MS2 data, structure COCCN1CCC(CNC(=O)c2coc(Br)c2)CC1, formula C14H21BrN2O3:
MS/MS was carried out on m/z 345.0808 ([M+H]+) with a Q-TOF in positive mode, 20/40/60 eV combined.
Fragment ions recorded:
81.0701 0.05 "C6H9+",
96.0810 0.04 "C6H10N+",
98.0969 0.11 "C6H12N+",
116.9340 0.08 "C3H2Br+",
124.1125 0.15 "C8H14N+",
144.9285 0.08 "C4H2BrO+",
154.1231 0.04 "C9H16NO+",
156.1388 0.56 "C9H18NO+",
172.9239 0.71 "C5H2BrO2+",
270.0123 0.04 "C11H13BrNO2+",
313.0551 0.12 "C13H18BrN2O2+",
345.0816 1.00 "C14H22BrN2O3+"
Collision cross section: 172.9
